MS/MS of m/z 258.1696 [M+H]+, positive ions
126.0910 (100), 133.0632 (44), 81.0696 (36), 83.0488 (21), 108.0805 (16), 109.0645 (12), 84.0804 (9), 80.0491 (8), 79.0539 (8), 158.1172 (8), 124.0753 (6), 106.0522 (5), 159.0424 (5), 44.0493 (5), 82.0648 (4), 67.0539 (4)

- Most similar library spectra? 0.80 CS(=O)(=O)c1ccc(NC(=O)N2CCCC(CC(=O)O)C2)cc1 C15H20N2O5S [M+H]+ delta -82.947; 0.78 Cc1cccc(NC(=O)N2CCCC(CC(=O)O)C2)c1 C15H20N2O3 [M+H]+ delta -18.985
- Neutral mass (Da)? 257.1627
- Molecular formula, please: C13H23NO4
- Report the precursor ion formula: C13H24NO4+
- Assign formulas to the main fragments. 126.0910 C7H12NO+; 83.0488 C5H7O+; 81.0696 C6H9+
- From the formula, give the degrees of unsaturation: 3
- Which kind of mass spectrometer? Orbitrap ID-X
- Which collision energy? NCE 60
